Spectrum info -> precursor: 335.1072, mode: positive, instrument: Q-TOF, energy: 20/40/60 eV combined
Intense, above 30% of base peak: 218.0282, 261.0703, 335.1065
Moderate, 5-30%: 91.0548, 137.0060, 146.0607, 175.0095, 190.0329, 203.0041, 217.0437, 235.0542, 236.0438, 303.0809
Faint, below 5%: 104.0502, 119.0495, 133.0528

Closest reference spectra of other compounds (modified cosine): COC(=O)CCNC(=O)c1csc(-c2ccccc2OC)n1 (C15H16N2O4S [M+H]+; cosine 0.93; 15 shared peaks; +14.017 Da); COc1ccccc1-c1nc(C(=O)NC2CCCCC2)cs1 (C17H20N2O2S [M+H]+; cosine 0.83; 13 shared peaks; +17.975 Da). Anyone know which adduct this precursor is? [M+H]+. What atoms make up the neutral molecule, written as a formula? C16H18N2O4S. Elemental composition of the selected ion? C16H19N2O4S+. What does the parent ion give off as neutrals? CH4O (methanol) to 303.0809. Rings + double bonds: 9. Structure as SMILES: COC(=O)CC(C)NC(=O)c1csc(-c2ccccc2OC)n1.
